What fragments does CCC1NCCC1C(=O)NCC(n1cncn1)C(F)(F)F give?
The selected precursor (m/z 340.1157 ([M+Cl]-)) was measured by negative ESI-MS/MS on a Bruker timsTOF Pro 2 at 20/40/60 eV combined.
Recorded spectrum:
m_z = [83.004, 113.015, 130.023, 132.033, 160.033, 244.120, 264.128, 304.139];
int = [161, 151, 747, 104, 183, 124, 118, 999];
annotation = ["", "", "C4H2F2N3-", "", "", "C12H14N5O-", "C12H15FN5O-", "C12H17F3N5O-"]
Collision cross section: 168.2
